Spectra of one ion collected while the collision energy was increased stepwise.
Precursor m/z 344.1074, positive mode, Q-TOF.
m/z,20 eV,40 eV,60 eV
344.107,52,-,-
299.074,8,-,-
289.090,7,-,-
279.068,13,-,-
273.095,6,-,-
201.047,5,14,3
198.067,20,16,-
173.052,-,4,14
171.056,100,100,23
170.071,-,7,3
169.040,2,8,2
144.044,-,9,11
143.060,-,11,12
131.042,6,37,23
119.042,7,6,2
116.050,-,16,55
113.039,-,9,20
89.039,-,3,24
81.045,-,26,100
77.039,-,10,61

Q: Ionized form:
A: [M+H]+
Q: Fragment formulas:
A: 131.042 C5H5F2N2+, 81.045 C4H5N2+, 77.039 C6H5+
Q: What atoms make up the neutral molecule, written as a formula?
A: C15H11F2N7O
Q: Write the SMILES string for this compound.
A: O=c1c2cnn(-c3ccccc3)c2nnn1Cc1nccn1C(F)F
